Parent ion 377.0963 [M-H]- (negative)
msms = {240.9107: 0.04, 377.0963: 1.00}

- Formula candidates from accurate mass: C18H19FN2O4S (-3.6 ppm), C21H21ClF2S (+4.0 ppm), C18H25ClF2S2 (-4.9 ppm); 76 CHNOPSFCl formulas within 5 ppm
- Molecular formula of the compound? C18H19FN2O4S
- MS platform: Orbitrap ID-X
- Energy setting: NCE 20
